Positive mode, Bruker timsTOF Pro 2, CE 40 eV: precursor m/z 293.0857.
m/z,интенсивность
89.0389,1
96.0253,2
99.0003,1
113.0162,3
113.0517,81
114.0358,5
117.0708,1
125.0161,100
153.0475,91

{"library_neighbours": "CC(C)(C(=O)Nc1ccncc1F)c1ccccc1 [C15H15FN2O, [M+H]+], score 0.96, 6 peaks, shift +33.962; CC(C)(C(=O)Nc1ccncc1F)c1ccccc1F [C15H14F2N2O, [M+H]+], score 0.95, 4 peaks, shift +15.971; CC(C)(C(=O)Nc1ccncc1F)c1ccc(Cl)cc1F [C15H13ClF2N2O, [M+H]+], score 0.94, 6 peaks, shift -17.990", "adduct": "[M+H]+", "neutral_mass": "292.0779", "candidate_formulas": "C11H15F2N2O3P (-1.4 ppm), C15H14ClFN2O (+1.9 ppm), C7H18ClFN4O3S (+4.1 ppm), C13H10F2N4O2 (+4.3 ppm), C8H8F4N8 (-8.2 ppm); 46 CHNOPSFCl formulas within 10 ppm", "formula": "C15H14ClFN2O", "fragments": "113.0517 C5H6FN2+", "smiles": "CC(C)(C(=O)Nc1ccncc1F)c1ccc(Cl)cc1"}
